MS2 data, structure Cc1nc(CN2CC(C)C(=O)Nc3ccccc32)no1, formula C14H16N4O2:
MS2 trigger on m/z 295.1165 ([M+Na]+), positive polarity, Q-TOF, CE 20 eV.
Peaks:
idx         m/z         intensidade atribuição
-----------------------------------------------
1           119.0872    224
2           133.0769    999         C8H9N2+
3           189.1005    867
4           190.1240    37
5           211.0856    242
6           222.1134    224
7           295.1205    184         C14H16N4NaO2+
